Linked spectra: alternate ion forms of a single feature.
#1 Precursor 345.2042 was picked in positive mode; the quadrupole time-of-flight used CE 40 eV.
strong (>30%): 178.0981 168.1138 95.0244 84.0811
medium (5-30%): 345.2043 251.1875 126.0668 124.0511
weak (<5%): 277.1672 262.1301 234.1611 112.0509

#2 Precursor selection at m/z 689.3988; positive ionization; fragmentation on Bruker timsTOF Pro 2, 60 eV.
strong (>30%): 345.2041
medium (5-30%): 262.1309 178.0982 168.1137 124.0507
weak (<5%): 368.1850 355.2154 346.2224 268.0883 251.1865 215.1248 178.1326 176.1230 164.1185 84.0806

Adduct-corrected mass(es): 344.1969 from 345.2042 as [M+H]+; 344.1958 from 689.3988 as [2M+H]+.
- Chemical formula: C17H24N6O2
- Main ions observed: from the [M+H]+ precursor, 178.0981 C9H12N3O+, 168.1138 C8H14N3O+, 124.0511 C5H6N3O+, 95.0244 C4H3N2O+, 84.0811 C5H10N+
- Give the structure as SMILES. CC(C)N(C)c1cnn(C2CCCN(C(=O)c3cc[nH]n3)C2)c(=O)c1
